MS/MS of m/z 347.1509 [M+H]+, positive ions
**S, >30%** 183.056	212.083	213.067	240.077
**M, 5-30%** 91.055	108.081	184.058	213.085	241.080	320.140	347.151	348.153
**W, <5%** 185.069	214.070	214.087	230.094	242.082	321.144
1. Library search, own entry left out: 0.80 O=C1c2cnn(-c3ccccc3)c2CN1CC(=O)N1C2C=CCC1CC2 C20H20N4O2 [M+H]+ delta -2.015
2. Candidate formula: C20H18N4O2
3. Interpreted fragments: 240.077 C13H10N3O2+, 212.083 C12H10N3O+, 183.056 C11H7N2O+, 108.081 C7H10N+, 91.055 C7H7+
4. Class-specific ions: 91.055 = benzyl/tropylium
5. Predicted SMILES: O=C(CNC(=O)c1ccccc1-c1cncnc1)NCc1ccccc1
6. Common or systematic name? N-benzyl-2-{[2-(pyrimidin-5-yl)phenyl]formamido}acetamide
7. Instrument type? Bruker timsTOF Pro 2
8. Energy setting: 20 eV
9. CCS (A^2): 171.6
